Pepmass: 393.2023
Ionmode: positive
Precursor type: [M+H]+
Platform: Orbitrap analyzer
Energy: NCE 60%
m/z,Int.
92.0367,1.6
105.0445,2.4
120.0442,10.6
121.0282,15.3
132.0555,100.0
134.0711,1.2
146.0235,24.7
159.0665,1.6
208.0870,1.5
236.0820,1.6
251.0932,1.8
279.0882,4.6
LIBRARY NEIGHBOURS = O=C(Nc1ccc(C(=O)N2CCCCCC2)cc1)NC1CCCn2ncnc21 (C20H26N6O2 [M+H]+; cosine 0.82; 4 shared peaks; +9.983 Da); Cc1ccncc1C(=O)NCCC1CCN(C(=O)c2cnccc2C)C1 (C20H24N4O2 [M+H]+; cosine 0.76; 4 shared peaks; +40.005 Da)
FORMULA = C21H24N6O2
SMILES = CCN1CCN(C(=O)c2ccc(NC(=O)c3nc(C)nc4[nH]ccc34)cc2)CC1
